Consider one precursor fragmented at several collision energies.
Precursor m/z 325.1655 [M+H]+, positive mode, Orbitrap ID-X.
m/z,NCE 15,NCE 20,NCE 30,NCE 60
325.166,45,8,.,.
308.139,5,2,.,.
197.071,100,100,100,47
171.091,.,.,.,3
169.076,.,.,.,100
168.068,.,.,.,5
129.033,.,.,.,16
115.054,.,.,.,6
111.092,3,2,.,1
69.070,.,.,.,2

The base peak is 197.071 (C12H9N2O+) when the collision energy is low and 169.076 (C11H9N2+) when it is high.
{"formula": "C18H20N4O2", "smiles": "c1(C(=O)NC2CCC(C(N)=O)C2)ccc(-c2ccc(C)nn2)cc1"}
